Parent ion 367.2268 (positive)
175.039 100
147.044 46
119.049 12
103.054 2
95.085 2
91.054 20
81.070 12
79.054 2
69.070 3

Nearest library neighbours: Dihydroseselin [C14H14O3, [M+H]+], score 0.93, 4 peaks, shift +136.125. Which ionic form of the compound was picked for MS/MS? [M+H]+. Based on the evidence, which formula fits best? C24H30O3. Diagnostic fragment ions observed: 91.054 = benzyl/tropylium, 69.070 = prenyl cation. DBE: 10. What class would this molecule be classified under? Prenol lipids / Terpene lactones. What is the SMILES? CC(C)=CCCC(C)=CCOc1ccc2ccc(=O)oc2c1CC=C(C)C. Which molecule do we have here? O-geranylosthenol. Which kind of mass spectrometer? Orbitrap ID-X. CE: 60% (normalized).
